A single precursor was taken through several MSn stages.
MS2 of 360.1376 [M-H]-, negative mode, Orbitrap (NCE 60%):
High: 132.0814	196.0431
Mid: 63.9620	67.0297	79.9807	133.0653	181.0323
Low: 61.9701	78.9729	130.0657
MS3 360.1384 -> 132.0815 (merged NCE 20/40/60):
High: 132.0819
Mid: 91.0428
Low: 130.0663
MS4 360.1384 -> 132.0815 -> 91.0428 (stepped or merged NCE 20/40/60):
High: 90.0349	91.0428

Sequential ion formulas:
C18H22N3O3S- -(C9H12N2O3S)-> C9H10N- -(C3H5)-> C6H5N-
Formula	C18H23N3O3S
Smiles	c1ccc(C2CC2)cc1S(=O)(=O)NC1CC(Cn2cccn2)CC1O
